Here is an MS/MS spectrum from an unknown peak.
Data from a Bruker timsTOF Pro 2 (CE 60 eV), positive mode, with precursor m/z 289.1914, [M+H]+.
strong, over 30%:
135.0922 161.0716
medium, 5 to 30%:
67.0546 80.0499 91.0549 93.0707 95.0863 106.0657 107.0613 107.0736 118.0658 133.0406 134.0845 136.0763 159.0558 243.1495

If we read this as [M+H]+, the neutral should be 289.1914 - 1.0073 = 288.1841 Da.
Mass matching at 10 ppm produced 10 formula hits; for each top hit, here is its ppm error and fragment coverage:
C10H24N8S -1.2 ppm, 50%
C17H24N2O2 +1.2 ppm, 100%
C12H25ClN6 +4.2 ppm, 66%
C10H21FN8O +6.6 ppm, 56%
C15H23F3N2 +9.7 ppm, 50%
Looks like C17H24N2O2 is the answer: fragments fit, +1.2 ppm, RDBE 7.
Major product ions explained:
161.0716 C9H9N2O+, loss of C8H16O
135.0922 C8H11N2+, loss of C9H14O2
134.0845 C8H10N2+, loss of C9H15O2
133.0406 C7H5N2O+, loss of C10H20O
95.0863 C7H11+, loss of C10H14N2O2
Cleavage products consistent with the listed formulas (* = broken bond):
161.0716 *C(=O)Nc1cnc2c(c1)CCC2
135.0922 *Nc1cnc2c(c1)CCC2
134.0845 *Nc1cnc2c(c1)CCC2
95.0863 *CC1(*)CCCCC1
Final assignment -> N-{5H,6H,7H-cyclopenta[b]pyridin-3-yl}-1-(methoxymethyl)cyclohexane-1-carboxamide, C17H24N2O2, COCC1(C(=O)Nc2cnc3c(c2)CCC3)CCCCC1
